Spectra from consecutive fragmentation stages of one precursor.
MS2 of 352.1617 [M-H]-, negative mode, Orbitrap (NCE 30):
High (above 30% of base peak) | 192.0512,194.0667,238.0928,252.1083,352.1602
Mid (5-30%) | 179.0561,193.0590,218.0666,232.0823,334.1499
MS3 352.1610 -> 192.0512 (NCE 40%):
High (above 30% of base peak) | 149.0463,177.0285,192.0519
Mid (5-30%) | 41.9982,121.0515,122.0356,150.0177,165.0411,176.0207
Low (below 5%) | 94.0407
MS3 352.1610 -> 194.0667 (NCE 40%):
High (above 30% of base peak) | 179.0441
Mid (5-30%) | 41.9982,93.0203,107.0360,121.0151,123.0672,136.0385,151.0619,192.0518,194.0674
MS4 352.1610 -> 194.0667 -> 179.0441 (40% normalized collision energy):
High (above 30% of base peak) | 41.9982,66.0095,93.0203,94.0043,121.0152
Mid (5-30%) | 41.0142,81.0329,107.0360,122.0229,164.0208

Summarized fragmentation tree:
C15H22N5O5- -(C8H16O3)-> C7H6N5O2-
Top-ranked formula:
C15H23N5O5
Structural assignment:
C=CCOCC(O)Cn1c(NCC(C)O)nc2c1c(=O)[nH]c(=O)n2C
